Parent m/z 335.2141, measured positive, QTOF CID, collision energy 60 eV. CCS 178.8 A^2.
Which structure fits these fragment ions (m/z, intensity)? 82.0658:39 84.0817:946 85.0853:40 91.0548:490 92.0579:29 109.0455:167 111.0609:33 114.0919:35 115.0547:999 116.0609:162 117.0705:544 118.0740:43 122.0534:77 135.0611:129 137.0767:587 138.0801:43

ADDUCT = [M+H]+
NEUTRAL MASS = 334.2057
FORMULA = C19H27FN2O2
SMILES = Cc1cc(C(C)NC(=O)N2CCCC(OC3CCC3)C2)ccc1F
